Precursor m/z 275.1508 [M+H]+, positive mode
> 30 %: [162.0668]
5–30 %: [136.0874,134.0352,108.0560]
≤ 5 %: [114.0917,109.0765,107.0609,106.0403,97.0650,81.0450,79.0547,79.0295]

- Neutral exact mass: 274.1430
- Candidate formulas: C6H20ClFN8O (+0.9 ppm), C9H21F3N4S (-1.4 ppm), C14H18N4O2 (+2.0 ppm), C11H22ClF3N2 (+4.2 ppm); 12 CHNOPSFCl formulas within 10 ppm
- Formula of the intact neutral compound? C14H18N4O2
- Predicted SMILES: O=C(Nc1cnc(C2CC2)nc1)NC1CC2CCC1O2
- Common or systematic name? 1-(2-cyclopropylpyrimidin-5-yl)-3-{7-oxabicyclo[2.2.1]heptan-2-yl}urea
- Instrument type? Bruker timsTOF Pro 2
- Energy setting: 40 eV
- CCS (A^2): 166.6
